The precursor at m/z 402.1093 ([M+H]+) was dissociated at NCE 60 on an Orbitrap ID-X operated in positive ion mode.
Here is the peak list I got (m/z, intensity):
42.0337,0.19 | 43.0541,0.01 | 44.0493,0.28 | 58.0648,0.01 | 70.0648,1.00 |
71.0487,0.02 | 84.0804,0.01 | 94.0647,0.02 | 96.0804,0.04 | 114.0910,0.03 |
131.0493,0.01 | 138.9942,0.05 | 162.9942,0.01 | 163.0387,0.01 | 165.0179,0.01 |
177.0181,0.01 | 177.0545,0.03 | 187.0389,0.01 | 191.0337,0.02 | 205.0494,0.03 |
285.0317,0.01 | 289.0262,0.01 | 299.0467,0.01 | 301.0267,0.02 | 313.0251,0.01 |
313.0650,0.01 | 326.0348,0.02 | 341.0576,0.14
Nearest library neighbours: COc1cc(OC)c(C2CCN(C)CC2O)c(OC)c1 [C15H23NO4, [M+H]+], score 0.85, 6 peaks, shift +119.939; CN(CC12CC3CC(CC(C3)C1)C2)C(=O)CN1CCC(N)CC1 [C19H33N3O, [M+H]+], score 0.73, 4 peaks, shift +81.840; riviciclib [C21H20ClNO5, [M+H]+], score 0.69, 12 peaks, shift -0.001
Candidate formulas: C21H20ClNO5 (-2.4 ppm), C17H16ClN7O3 (+4.3 ppm), C16H16N7O4P (+4.7 ppm); 90 CHNOPSFCl formulas within 5 ppm
Deduce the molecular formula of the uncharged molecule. C21H20ClNO5
Assign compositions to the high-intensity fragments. 341.0576 C19H14ClO4+; 177.0545 C10H9O3+; 96.0804 C6H10N+; 70.0648 C4H8N+; 44.0493 C2H6N+; 42.0337 C2H4N+
Compound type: Flavonoids / Flavones
Structure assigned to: Flavopiridol
Output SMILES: CN1CCC(c2c(O)cc(O)c3c(=O)cc(-c4ccccc4Cl)oc23)C(O)C1
